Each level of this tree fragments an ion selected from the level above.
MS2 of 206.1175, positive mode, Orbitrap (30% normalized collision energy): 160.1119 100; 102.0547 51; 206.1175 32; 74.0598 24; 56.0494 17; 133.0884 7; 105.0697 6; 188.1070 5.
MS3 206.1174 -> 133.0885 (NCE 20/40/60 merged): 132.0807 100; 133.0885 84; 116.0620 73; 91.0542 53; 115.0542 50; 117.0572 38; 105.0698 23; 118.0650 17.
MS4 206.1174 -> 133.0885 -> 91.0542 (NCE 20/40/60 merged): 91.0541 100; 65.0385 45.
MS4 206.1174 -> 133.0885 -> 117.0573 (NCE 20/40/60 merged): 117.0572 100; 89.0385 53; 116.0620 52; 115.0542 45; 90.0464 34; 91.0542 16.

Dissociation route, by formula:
C12H16NO2+ -(C3H5O2)-> C9H11N+ -(C2H4N)-> C7H7+
C12H16NO2+ -(C3H5O2)-> C9H11N+ -(CH4)-> C8H7N+
1. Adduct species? [M+H]+
2. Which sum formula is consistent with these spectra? C12H15NO2
3. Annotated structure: CC(C(=O)O)N1CCc2ccccc2C1
